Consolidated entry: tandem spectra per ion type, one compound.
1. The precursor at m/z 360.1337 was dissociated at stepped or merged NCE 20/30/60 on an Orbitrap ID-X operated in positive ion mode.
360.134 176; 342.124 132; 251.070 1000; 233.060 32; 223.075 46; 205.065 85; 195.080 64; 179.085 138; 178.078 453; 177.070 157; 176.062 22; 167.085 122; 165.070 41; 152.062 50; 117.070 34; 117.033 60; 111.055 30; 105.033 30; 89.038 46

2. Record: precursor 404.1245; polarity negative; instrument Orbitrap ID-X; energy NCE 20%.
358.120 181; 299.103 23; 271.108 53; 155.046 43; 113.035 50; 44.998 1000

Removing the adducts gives 359.1264 from 360.1337 as [M+H]+; 359.1263 from 404.1245 as [M+HCOO]-.
Chemical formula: C21H17N3O3. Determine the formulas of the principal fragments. from the [M+HCOO]- precursor, 358.120 C21H16N3O3-; 44.998 CHO2-. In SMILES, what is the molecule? O=C(NCc1ncccn1)c1ccc2c(c1)CC(c1ccccc1)OC2=O.
